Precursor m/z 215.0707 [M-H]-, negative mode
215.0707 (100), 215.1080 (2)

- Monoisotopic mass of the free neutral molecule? 216.0786
- What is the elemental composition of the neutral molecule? C13H12O3
- Which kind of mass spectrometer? Orbitrap ID-X
- CE: NCE 20
